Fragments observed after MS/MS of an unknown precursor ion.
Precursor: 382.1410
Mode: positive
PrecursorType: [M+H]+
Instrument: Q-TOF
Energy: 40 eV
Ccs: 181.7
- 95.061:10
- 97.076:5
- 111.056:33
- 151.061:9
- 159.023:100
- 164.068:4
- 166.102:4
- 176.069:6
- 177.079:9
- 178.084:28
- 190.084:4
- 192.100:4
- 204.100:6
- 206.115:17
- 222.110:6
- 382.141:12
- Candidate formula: C15H22F3N3O3S
- What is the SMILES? Cc1cnn(C)c1S(=O)(=O)N1CCC(C(F)(F)F)C2(CCOCC2)C1
- So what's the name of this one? 2-[(1,4-dimethyl-1H-pyrazol-5-yl)sulfonyl]-5-(trifluoromethyl)-9-oxa-2-azaspiro[5.5]undecane
